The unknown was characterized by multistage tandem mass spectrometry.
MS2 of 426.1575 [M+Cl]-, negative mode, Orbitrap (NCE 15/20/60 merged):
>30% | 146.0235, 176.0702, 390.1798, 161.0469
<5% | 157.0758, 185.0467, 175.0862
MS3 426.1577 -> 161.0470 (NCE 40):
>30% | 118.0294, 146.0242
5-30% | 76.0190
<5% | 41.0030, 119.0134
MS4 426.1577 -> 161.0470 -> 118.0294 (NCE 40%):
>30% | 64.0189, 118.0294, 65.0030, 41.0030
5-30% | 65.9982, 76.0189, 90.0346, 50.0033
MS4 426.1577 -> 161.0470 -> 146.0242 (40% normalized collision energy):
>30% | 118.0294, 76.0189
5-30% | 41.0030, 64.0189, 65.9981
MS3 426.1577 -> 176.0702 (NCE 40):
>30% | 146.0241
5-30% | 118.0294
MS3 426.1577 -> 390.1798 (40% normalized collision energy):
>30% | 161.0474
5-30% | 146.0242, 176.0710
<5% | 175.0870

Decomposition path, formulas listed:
C23H25ClN3O3- -(ClH)-> C23H24N3O3-
Formula	C23H25N3O3
Smiles	CCC1=Nc2ccccc2N=C(NC(=O)C2CC2)C1c1ccc(OC)c(OC)c1
